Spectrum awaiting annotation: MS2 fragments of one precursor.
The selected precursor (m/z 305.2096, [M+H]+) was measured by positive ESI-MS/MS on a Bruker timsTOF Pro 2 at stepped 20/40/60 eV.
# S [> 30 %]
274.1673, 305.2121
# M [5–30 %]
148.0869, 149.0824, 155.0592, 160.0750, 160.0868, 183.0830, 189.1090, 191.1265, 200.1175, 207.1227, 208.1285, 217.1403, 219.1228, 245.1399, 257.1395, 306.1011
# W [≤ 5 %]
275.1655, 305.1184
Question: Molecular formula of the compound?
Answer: C15H24N6O
Question: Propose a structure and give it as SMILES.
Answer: CCN(CC)CCn1cc(NC(=O)Cn2cc(C)cn2)cn1
